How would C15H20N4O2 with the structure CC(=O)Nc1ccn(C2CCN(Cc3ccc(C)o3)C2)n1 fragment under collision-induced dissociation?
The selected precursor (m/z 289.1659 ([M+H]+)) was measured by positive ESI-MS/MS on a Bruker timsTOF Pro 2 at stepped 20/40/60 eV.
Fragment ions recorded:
strong (>30%): 95.049 [C6H7O+]
medium (5-30%): 195.128 196.129
weak (<5%): 91.054 195.118 196.126 289.166 [C15H21N4O2+]
